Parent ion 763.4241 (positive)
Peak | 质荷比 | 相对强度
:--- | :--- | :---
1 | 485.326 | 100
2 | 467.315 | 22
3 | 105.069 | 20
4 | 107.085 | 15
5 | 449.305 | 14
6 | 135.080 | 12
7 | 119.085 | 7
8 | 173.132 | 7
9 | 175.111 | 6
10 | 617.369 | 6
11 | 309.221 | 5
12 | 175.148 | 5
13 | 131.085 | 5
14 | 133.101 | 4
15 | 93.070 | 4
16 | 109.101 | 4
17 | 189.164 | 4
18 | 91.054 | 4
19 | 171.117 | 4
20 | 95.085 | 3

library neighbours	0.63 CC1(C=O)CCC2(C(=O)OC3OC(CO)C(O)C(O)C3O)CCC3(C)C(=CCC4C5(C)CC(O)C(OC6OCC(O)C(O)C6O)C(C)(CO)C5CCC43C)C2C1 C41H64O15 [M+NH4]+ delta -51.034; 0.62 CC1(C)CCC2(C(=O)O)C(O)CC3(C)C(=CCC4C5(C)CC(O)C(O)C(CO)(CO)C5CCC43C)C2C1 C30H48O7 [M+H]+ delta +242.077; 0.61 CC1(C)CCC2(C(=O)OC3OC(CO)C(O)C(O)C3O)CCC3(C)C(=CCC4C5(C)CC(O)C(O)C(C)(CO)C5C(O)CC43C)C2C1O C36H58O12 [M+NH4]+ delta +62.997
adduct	[M+H]+
formula	C41H62O13
smiles	CC(C)C1=CC(=O)C(C)(C2C(O)CC3(C)C4CC=C5C(CCC(OC6OCC(O)C(O)C6OC6OC(C)C(O)C(O)C6O)C5(C)C)C4(C)C(=O)CC23C)O1
name	Picfeltarraenin IA
reported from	Picria felterrae
instrument	Orbitrap ID-X, MSn scans merged into one pseudo-MS2
collision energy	stepped or merged NCE 15/20/40/60
